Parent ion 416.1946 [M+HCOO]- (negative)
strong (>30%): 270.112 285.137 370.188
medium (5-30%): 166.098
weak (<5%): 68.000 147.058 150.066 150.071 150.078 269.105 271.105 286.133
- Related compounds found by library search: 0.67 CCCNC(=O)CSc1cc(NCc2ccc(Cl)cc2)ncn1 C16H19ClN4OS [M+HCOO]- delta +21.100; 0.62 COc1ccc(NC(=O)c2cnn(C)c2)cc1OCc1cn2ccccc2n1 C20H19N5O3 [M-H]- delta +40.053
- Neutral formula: C19H25N5O3
- Structure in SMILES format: Cc1noc(C2CCN(C(=O)c3ccc(NC(=O)NC(C)C)cc3)CC2)n1
- Annotated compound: 1-{4-[4-(3-methyl-1,2,4-oxadiazol-5-yl)piperidine-1-carbonyl]phenyl}-3-(propan-2-yl)urea
- Which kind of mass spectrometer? Bruker timsTOF Pro 2
- Collision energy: stepped 20/40/60 eV
- CCS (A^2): 216.8
